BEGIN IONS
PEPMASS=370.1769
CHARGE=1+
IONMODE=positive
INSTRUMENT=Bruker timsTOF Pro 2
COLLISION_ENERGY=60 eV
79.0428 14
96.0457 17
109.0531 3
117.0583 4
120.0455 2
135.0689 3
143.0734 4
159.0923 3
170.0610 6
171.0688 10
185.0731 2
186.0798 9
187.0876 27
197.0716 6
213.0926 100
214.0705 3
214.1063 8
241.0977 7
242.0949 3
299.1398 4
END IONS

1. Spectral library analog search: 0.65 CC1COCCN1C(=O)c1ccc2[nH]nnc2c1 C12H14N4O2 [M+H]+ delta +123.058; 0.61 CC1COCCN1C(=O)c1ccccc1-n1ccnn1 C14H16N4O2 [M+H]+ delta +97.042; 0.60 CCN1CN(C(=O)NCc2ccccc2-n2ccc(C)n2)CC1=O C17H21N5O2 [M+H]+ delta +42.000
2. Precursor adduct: [M+H]+
3. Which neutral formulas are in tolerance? C15H26F3N3O2S (-0.4 ppm), C20H23N3O4 (+2.1 ppm), C10H21F6N7O (-4.2 ppm), C18H20FN7O (-4.6 ppm), C23H25ClFN (+9.9 ppm); 66 CHNOPSFCl formulas within 10 ppm
4. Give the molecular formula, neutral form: C20H23N3O4
5. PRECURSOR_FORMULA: C20H24N3O4+
6. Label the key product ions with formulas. 187.0876 C11H11N2O+, 96.0457 C5H6NO+, 79.0428 C5H5N+
7. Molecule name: 2-[(oxan-4-yl)formamido]-N-[4-(pyridin-4-yloxy)phenyl]propanamide
8. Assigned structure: CC(NC(=O)C1CCOCC1)C(=O)Nc1ccc(Oc2ccncc2)cc1
